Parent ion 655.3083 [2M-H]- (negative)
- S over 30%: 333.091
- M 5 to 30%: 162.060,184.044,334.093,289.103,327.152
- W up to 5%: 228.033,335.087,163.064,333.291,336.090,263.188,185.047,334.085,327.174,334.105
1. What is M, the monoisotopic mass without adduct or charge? 328.1569
2. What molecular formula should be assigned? C14H24N4O3S
3. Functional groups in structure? sulfone; urea; pyrazole
4. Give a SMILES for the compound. CC1CN(C(=O)Nc2cn(C)nc2C(C)C)CCS(=O)(=O)C1
5. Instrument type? Bruker timsTOF Pro 2
6. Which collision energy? 40 eV
7. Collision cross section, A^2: 247.9
